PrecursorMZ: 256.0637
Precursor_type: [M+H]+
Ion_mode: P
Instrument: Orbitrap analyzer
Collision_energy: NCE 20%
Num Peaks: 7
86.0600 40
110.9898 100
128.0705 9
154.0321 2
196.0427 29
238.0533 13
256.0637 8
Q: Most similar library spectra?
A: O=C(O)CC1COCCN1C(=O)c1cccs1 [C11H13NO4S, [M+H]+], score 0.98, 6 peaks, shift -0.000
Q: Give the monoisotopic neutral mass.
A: 255.0565
Q: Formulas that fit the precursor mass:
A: C14H10ClN3 (+0.4 ppm), C11H13NO4S (-0.4 ppm), C6H14ClN5O2S (+2.9 ppm), C11H11ClFN3O (-4.1 ppm); 11 CHNOPSFCl formulas within 5 ppm
Q: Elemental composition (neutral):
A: C11H13NO4S
Q: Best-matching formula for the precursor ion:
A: C11H14NO4S+
Q: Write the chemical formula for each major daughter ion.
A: 238.0533 C11H12NO3S+, 196.0427 C9H10NO2S+, 128.0705 C6H10NO2+, 110.9898 C5H3OS+, 86.0600 C4H8NO+
Q: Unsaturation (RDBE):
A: 6
Q: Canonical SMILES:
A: O=C(O)CC1COCCN1C(=O)c1ccsc1
